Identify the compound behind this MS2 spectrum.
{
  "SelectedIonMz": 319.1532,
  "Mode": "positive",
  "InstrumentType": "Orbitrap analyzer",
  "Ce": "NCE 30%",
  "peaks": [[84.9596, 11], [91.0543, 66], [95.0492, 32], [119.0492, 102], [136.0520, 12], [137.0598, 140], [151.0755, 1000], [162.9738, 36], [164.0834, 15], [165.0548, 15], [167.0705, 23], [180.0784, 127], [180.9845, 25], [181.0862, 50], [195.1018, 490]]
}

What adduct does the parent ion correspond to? [M+H]+
Give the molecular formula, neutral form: C18H22O5
Structural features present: phenol; methoxy; benzene ring
Structural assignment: COc1ccc(CCc2cc(OC)c(OC)c(OC)c2)cc1O
Title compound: Erianin
